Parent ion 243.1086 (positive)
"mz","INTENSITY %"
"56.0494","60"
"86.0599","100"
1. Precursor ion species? [M]+
2. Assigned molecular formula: C9H15N4O4+
3. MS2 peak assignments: 86.0599 C4H8NO+, 56.0494 C3H6N+
4. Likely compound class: Morpholines
5. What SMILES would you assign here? CCOC(=O)Nc1c[n+](N2CCOCC2)no1
6. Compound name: molsidomine
7. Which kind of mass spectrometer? Orbitrap ID-X
8. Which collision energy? 15% (normalized)
